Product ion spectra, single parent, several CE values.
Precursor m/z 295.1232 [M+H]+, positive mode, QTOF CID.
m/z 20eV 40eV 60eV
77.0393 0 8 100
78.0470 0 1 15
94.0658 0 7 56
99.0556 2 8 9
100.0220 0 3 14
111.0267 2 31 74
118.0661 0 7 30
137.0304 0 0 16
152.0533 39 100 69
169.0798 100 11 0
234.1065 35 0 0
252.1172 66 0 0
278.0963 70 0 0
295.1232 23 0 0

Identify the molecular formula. C13H18N4O2S
Best-matching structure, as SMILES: Cc1nc(C2CCCN2C(=O)C2(NC(N)=O)CC2)cs1
